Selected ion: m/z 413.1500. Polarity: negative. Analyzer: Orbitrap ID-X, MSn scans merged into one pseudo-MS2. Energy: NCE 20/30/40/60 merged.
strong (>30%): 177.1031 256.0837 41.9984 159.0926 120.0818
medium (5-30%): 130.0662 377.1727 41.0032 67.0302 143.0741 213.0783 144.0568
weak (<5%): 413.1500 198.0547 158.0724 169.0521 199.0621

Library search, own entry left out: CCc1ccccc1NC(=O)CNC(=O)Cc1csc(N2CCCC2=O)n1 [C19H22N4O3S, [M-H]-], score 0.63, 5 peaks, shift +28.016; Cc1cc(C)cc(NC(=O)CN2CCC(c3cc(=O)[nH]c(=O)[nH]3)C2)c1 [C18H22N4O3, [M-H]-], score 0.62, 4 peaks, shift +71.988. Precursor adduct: [M+Cl]-. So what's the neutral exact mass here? 378.1804. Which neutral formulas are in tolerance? C20H22N6O2 (+0.5 ppm), C14H29F3N2O4S (+1.5 ppm), C13H28F2N2O8 (-2.0 ppm), C15H22F4N6O (+3.9 ppm); 40 CHNOPSFCl formulas within 5 ppm. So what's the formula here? C20H22N6O2. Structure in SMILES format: Cc1cccc(C)c1NC(=O)CNC(=O)NCc1ccnc(-n2ccnc2)c1.
